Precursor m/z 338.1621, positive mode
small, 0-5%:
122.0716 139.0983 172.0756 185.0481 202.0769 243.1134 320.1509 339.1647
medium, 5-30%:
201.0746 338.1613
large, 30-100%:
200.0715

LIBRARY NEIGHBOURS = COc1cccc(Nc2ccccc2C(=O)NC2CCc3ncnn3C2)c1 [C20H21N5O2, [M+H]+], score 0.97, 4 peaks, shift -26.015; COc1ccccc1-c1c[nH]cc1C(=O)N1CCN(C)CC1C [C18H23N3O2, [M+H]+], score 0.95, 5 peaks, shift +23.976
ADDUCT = [M+H]+
NEUTRAL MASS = 337.1539
CANDIDATE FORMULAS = C13H22F3N5S (+0.1 ppm), C18H19N5O2 (+2.8 ppm), C10H23N7O4S (+4.7 ppm), C15H23N5O2S (-7.2 ppm), C15H25F2NO3S (+7.4 ppm); 36 CHNOPSFCl formulas within 10 ppm
FORMULA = C18H19N5O2
SMILES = COc1ccccc1-c1c[nH]cc1C(=O)NCCNc1ncccn1
INSTRUMENT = Bruker timsTOF Pro 2
COLLISION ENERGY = 20 eV
CCS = 180.1
